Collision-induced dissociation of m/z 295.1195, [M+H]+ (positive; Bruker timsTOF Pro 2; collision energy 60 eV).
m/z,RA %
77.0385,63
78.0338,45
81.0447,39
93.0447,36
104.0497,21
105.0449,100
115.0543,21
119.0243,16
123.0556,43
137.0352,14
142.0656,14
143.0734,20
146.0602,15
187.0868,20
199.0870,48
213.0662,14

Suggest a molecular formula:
C16H14N4O2
Elucidated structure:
N(C(=O)Cn1cccn1)c1ccnc(Oc2ccccc2)c1
